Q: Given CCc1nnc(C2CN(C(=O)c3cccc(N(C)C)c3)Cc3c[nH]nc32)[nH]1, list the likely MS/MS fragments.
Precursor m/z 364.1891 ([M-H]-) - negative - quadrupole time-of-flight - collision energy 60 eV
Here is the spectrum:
Abundant [over 30%]: 105.0455 [C6H5N2-]; 91.0293 [C5H3N2-]
Less abundant [5 to 30%]: 188.0953; 78.0352 [C5H4N-]; 135.0679; 161.0846; 131.0502 [C9H7O-]; 117.0440 [C7H5N2-]; 171.0562; 106.0413 [C5H4N3-]; 200.0904 [C10H10N5-]; 122.0701 [C6H8N3-]
Ion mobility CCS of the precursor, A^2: 201.3
